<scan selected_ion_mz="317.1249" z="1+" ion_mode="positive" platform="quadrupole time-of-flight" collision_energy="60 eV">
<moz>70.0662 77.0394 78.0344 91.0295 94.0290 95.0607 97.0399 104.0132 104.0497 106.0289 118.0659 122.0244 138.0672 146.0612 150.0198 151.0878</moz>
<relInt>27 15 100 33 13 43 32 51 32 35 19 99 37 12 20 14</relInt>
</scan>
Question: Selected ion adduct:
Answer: [M+H]+
Question: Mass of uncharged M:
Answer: 316.1172
Question: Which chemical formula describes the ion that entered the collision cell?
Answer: C15H17N4O4+
Question: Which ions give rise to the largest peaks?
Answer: 138.0672 C6H8N3O+; 122.0244 C6H4NO2+; 106.0289 C6H4NO+; 104.0132 C6H2NO+; 97.0399 C4H5N2O+; 95.0607 C5H7N2+; 91.0295 C5H3N2+; 78.0344 C5H4N+
Question: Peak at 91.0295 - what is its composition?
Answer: C5H3N2+
Question: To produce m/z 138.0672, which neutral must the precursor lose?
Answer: C9H9NO3
Question: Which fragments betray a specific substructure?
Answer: 70.0662 = pyrrolinium (proline/pyrrolidine immonium)
Question: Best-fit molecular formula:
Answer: C15H16N4O4
Question: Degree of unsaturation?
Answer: 10
Question: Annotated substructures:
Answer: carboxylic acid; amide; pyridine; pyrrolidine
Question: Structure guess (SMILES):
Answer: CCc1nc(C2CCCN2C(=O)c2ccc(C(=O)O)nc2)no1
